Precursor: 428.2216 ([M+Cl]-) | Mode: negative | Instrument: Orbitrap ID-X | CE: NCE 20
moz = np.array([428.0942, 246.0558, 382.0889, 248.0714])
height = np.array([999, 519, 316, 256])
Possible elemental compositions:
C23H31N5O (-1.7 ppm), C22H35NO5 (+1.7 ppm), C15H33ClFN9 (-2.4 ppm); 13 CHNOPSFCl formulas within 5 ppm
Assigned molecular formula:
C23H31N5O
Functional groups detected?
urea, benzene ring, piperidine, pyrimidine
Structure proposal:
Cc1ccc2c(c1)C(NC(=O)NC1CCN(c3cc(C)nc(C)n3)CC1)CCC2
